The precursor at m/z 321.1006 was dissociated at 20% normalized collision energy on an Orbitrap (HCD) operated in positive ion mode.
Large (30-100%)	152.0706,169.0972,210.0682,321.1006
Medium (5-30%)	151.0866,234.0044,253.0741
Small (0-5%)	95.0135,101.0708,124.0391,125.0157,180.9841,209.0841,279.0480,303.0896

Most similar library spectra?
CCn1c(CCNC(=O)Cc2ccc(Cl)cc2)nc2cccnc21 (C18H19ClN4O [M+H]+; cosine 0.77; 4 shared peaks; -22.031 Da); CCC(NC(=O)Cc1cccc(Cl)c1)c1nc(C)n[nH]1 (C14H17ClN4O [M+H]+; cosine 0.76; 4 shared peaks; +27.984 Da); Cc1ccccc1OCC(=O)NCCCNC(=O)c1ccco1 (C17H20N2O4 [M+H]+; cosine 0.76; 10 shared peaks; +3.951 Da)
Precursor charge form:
[M+H]+
Candidate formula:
C16H17ClN2O3
Major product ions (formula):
253.0741 C12H14ClN2O2+; 210.0682 C11H13ClNO+; 169.0972 C8H13N2O2+; 152.0706 C8H10NO2+; 151.0866 C8H11N2O+; 101.0708 C4H9N2O+
Anyone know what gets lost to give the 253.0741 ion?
C4H4O
SMILES:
O=C(Cc1ccc(Cl)cc1)NCCCNC(=O)c1ccco1
